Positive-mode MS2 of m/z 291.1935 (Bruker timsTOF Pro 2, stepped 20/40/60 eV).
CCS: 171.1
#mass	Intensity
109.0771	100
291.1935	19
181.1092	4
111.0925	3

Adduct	[M+H]+
Formula	C14H22N6O
Fragments	181.1092 C8H13N4O+; 109.0771 C6H9N2+
Smiles	COC1CN(Cc2cc(C)nn2C)CC1c1cn(C)nn1
